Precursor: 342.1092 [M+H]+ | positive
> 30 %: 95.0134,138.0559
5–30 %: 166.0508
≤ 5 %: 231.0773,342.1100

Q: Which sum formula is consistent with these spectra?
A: C17H15N3O5
Q: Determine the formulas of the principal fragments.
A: 138.0559 C7H8NO2+; 95.0134 C5H3O2+
Q: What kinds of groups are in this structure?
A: ester; amide; methoxy; benzene ring; furan
Q: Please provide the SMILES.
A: COC(=O)c1ccc(-c2noc(C(C)NC(=O)c3ccoc3)n2)cc1
Q: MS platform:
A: Bruker timsTOF Pro 2
Q: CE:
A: 20 eV
Q: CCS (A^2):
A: 183.6
